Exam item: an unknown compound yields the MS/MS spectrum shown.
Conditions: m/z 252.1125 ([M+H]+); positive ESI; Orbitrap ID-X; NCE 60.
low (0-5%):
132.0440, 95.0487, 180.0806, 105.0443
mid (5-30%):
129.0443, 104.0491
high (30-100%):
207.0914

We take [M+H]+, so the intact neutral weighs 252.1125 - 1.0073 = 251.1052 Da.
Against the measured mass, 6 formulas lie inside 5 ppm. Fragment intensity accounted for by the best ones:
C7H17N5O3S +0.1 ppm, 80%
C7H14F5N3O -1.9 ppm, 77%
C15H13N3O -2.5 ppm, 100%
C8H10FN9 +3.6 ppm, 18%
The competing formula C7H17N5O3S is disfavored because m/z 132.0440, explained by C15H13N3O as C8H6NO+, is not a subformula ion of it.
Given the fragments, C15H13N3O is the most plausible formula (-2.5 ppm; RDBE 11).
Fragment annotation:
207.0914 C14H11N2+, loss of formamide (or NH3 + CO) (CH3NO)
132.0440 C8H6NO+, loss of C7H8N2
129.0443 C8H5N2+, loss of C7H9NO
104.0491 C7H6N+, loss of C8H8N2O
Annotation: c1cccc(C2=NC(N)C(=O)Nc3ccccc32)c1, C15H13N3O
Stereo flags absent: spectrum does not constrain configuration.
